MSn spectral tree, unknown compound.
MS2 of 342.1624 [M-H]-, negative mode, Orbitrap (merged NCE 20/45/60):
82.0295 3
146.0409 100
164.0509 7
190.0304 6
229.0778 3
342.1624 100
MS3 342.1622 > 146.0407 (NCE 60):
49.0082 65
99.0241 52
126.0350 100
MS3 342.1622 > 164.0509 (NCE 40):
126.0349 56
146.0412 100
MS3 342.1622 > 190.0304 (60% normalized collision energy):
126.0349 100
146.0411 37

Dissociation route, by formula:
C19H21FN3O2- -(C10H16N2O2)-> C9H5FN-
Anyone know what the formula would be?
C19H22FN3O2
Elucidated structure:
O=C(NCC1CCN1C1CCOCC1)c1cc(F)c2ncccc2c1
